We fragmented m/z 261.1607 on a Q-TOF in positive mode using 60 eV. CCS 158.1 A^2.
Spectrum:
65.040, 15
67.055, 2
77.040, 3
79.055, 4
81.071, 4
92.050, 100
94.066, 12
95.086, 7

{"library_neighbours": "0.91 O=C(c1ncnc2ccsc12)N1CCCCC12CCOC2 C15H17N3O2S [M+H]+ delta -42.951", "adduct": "[M+H]+", "candidate_formulas": "C8H20N8S (+1.0 ppm), C15H20N2O2 (+3.6 ppm), C8H17FN8O (+9.6 ppm); 9 CHNOPSFCl formulas within 10 ppm", "formula": "C15H20N2O2", "precursor_ion": "C15H21N2O2+", "fragments": "94.066 C6H8N+; 92.050 C6H6N+; 65.040 C5H5+", "groups": "carboxylic acid, tertiary amine, pyridine, pyrrolidine", "smiles": "O=C(O)C1CC2CCCCC2N1Cc1cccnc1"}
